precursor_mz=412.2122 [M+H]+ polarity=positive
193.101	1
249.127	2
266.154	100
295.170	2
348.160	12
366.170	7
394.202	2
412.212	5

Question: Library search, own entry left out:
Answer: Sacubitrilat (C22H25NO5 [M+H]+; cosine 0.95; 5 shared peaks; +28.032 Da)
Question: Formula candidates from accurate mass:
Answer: C24H29NO5 (+0.9 ppm), C17H35ClN3O4P (-1.1 ppm), C25H30FNOS (+4.2 ppm); 35 CHNOPSFCl formulas within 5 ppm
Question: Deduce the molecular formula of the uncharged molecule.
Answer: C24H29NO5
Question: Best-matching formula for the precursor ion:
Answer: C24H30NO5+
Question: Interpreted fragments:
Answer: 366.170 C22H24NO4+, 348.160 C22H22NO3+, 266.154 C18H20NO+
Question: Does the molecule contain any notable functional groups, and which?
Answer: carboxylic acid, ester, amide, benzene ring
Question: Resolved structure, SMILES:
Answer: CCOC(=O)C(C)CC(Cc1ccc(-c2ccccc2)cc1)NC(=O)CCC(=O)O
Question: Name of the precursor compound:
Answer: Sacubitril
Question: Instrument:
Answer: Orbitrap ID-X
Question: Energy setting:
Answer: NCE 15%
